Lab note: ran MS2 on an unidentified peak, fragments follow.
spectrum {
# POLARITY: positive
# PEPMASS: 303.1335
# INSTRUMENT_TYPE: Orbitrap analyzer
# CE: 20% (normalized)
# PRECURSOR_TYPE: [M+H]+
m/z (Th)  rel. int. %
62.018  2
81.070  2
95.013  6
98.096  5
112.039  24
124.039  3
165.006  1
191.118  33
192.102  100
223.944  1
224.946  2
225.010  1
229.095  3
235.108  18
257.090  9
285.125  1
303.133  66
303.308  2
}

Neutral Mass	302.1267
Precursor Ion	C16H19N2O4+
Fragments	235.108 C12H15N2O3+, 192.102 C11H14NO2+, 191.118 C11H15N2O+, 112.039 C5H6NO2+, 95.013 C5H3O2+
Formula	C16H18N2O4
Rdbe	9
Groups	amide; furan
Smiles	O=C(NC1CCCCC1NC(=O)c1ccco1)c1ccco1
Name	N-[2-(2-furoylamino)cyclohexyl]-2-furamide
